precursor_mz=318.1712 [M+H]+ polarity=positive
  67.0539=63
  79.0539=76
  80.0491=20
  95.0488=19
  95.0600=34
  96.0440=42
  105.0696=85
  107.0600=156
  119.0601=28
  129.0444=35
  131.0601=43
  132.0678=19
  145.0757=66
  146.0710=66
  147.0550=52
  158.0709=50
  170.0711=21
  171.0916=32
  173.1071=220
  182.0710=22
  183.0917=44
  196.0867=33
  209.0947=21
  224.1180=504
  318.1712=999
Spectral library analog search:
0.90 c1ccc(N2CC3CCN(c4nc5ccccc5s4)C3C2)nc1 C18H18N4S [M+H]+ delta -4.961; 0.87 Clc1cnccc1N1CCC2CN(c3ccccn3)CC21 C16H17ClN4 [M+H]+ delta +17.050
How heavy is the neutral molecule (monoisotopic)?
317.1640
Give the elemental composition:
C19H19N5
Connectivity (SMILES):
c1cccnc1N1CC2CCN(c3cnc4ccccc4n3)C2C1
Instrument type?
Orbitrap ID-X
Which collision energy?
NCE 20/45/60 merged
